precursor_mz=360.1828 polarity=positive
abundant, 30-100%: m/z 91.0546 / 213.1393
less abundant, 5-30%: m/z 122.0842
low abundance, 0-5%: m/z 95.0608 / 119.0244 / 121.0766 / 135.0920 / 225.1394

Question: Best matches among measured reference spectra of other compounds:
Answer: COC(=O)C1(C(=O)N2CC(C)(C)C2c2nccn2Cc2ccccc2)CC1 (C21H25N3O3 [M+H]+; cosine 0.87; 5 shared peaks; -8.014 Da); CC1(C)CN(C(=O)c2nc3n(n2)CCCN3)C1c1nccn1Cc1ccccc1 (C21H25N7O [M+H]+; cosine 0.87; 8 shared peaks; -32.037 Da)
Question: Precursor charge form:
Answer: [M+H]+
Question: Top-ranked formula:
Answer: C21H21N5O
Question: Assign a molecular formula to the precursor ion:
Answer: C21H22N5O+
Question: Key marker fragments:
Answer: 91.0546 = benzyl/tropylium
Question: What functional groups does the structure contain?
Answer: amide, nitrile, benzene ring, imidazole
Question: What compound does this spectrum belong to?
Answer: 5-[2-(1-benzyl-1H-imidazol-2-yl)-3,3-dimethylazetidine-1-carbonyl]-1H-pyrrole-2-carbonitrile
Question: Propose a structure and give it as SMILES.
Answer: CC1(C)CN(C(=O)c2ccc(C#N)[nH]2)C1c1nccn1Cc1ccccc1
Question: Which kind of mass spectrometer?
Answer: Bruker timsTOF Pro 2
Question: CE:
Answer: 40 eV
Question: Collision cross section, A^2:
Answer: 192.6
